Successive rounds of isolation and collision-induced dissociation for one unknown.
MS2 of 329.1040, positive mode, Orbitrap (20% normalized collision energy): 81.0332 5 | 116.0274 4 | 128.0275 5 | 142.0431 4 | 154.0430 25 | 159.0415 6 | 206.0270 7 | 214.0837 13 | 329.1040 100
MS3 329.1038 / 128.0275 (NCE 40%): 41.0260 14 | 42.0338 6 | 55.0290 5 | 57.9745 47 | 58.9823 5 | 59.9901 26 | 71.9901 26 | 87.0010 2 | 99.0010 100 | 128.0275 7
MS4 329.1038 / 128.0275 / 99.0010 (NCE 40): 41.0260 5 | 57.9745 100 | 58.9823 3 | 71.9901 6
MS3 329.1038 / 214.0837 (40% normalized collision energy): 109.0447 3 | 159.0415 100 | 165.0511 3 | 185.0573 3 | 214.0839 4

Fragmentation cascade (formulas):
C14H16F3N4S+, minus C10H10F3N gives C4H6N3S+, minus CH3N gives C3H3N2S+
C14H16F3N4S+, minus C3H5N3S gives C11H11F3N+
Question: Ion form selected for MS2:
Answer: [M+H]+
Question: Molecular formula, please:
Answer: C14H15F3N4S
Question: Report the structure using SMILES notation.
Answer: c1(CNC2CN(c3nnc(C)s3)C2)cccc(C(F)(F)F)c1
Question: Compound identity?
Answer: 1-(5-methyl-1,3,4-thiadiazol-2-yl)-N-{[3-(trifluoromethyl)phenyl]methyl}azetidin-3-amine
